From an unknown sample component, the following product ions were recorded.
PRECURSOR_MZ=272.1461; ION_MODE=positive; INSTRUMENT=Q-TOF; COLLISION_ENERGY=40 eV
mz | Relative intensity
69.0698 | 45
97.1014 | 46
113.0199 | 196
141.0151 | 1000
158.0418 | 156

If [M+H]+ is correct, the neutral compound is 272.1461 - 1.0073 = 271.1388 Da.
13 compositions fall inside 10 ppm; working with C14H19F2NO2 (+1.6 ppm; RDBE 5).
Proposed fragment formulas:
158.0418 C7H6F2NO+, loss of C7H14O
141.0151 C7H3F2O+, loss of C7H17NO
113.0199 C6H3F2+, loss of C8H17NO2
97.1014 C7H13+, loss of C7H7F2NO2
69.0698 C5H9+, loss of C9H11F2NO2
Fragment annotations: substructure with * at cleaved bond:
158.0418 *NC(=O)c1ccc(F)c(F)c1
141.0151 *C(=O)c1ccc(F)c(F)c1
113.0199 *c1ccc(F)c(F)c1
97.1014 *CCC(*)C(C)(C)C
The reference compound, CC(C)(C)C(CCO)NC(=O)c1ccc(F)c(F)c1, has the formula C14H19F2NO2.
